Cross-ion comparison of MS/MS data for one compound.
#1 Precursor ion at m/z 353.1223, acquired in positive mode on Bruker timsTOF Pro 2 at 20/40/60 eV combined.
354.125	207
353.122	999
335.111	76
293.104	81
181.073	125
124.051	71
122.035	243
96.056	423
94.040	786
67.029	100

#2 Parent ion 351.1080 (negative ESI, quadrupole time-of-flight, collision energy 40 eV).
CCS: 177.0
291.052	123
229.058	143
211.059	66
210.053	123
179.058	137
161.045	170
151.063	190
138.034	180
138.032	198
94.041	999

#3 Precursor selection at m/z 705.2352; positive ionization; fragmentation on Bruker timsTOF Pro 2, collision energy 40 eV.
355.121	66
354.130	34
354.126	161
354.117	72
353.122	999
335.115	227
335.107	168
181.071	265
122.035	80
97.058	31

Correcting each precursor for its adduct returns 352.1150 from 353.1223 as [M+H]+, 352.1153 from 351.1080 as [M-H]-, 352.1140 from 705.2352 as [2M+H]+.
{"formula": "C16H15F3N4O2", "fragments": "from the [M-H]- precursor, 210.053 C11H7F3N-; 179.058 C7H7N4O2-; 161.045 C7H5N4O-; 151.063 C6H7N4O-; 94.041 C4H4N3-", "smiles": "Nc1nccnc1C(=O)N1CC(O)CC1c1cccc(C(F)(F)F)c1"}
